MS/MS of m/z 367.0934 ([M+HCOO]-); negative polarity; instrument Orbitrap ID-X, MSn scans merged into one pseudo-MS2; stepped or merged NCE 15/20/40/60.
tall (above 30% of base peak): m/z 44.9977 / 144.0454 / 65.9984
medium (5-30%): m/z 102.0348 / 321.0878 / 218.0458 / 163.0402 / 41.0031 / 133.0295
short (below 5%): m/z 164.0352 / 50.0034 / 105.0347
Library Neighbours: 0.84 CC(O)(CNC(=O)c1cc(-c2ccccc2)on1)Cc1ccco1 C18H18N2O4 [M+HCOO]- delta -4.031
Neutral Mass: 322.0954
Formula: C18H14N2O4
Fragments: 321.0878 C18H13N2O4-, 144.0454 C9H6NO-, 102.0348 C7H4N-, 65.9984 C3NO-, 44.9977 CHO2-
Neutral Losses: CH2O2 (formic acid from the adduct) to 321.0878
Smiles: O=C(NCc1cc(-c2ccccc2)on1)c1ccc2c(c1)OCO2
